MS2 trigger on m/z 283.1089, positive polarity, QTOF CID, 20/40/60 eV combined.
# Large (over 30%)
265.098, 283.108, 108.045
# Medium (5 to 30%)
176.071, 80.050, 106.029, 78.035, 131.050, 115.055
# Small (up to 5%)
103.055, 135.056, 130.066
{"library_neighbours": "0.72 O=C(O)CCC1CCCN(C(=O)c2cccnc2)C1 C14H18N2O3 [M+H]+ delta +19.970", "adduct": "[M+H]+", "neutral_mass": "282.1004", "candidate_formulas": "C16H14N2O3 (+4.2 ppm), C14H16F2N2S (+5.0 ppm), C11H14F4N2O2 (+8.8 ppm); 32 CHNOPSFCl formulas within 10 ppm", "formula": "C16H14N2O3", "fragments": "265.098 C16H13N2O2+, 176.071 C10H10NO2+, 131.050 C9H7O+, 115.055 C9H7+, 108.045 C6H6NO+, 106.029 C6H4NO+, 80.050 C5H6N+, 78.035 C5H4N+", "groups": "carboxylic acid; amide; benzene ring; pyridine", "smiles": "O=C(O)c1ccc2c(c1)CN(C(=O)c1cccnc1)CC2"}
